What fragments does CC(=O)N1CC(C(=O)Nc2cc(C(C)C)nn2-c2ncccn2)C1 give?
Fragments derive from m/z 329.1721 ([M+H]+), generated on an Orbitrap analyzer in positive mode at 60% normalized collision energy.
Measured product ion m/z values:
204.124:999[C10H14N5+] 162.102:630[C9H12N3+] 162.077:370[C7H8N5+] 55.017:258[C3H3O+] 145.051:175[C7H5N4+] 174.077:114[C8H8N5+] 96.055:106 97.039:89[C4H5N2O+] 216.125:88[C11H14N5+] 189.100:53[C9H11N5+] 173.096:48 108.055:45 188.093:37[C9H10N5+] 120.055:35[C6H6N3+] 84.044:33[C4H6NO+]
